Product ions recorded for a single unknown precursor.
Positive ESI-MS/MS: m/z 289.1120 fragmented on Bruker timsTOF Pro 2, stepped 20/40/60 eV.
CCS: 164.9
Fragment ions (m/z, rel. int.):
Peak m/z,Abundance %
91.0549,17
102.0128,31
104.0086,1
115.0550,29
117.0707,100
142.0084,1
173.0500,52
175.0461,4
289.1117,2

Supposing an [M+H]+ ion, M works out to 289.1120 - 1.0073 = 288.1047 Da.
37 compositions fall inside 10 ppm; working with C14H16N4OS (+0.8 ppm; RDBE 9).
Assign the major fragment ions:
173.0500 C5H9N4OS+, loss of C9H8
117.0707 C9H9+, loss of C5H8N4OS
115.0550 C9H7+, loss of C5H10N4OS
102.0128 C2H4N3S+, loss of C12H13NO
91.0549 C7H7+, loss of C7H10N4OS; benzyl/tropylium
Fragmentation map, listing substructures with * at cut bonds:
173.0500 *N(C)CC(=O)Nc1nncs1
117.0707 *C1CCc2ccccc21
115.0550 *C1CCc2ccccc21
102.0128 *Nc1nncs1
Note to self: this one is CN(CC(=O)Nc1nncs1)C1CCc2ccccc21, C14H16N4OS.
